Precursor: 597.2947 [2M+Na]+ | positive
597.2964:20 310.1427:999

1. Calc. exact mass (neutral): 287.1521
2. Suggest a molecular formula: C17H21NO3
3. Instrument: Bruker timsTOF Pro 2
4. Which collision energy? 20 eV
5. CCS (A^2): 261.5
